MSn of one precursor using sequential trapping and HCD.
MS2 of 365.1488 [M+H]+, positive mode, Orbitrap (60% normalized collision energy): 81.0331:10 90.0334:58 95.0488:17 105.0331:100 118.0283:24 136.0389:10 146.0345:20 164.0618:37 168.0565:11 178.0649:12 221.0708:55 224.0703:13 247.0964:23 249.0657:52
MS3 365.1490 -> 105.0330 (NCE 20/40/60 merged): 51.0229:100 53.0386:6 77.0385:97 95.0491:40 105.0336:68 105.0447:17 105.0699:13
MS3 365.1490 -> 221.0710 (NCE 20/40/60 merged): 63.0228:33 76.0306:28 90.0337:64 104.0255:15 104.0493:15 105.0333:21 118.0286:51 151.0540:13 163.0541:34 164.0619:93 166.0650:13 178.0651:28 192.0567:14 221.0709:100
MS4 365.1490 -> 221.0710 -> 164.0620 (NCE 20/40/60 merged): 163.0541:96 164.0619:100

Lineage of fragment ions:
C21H21N2O4+ -(C14H16N2O3)-> C7H5O+
C21H21N2O4+ -(C7H12O3)-> C14H9N2O+
Q: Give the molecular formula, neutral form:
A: C21H20N2O4
Q: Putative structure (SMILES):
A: CC(C)(C)C(=O)COC(=O)c1cccc(-c2nnc(-c3ccccc3)o2)c1
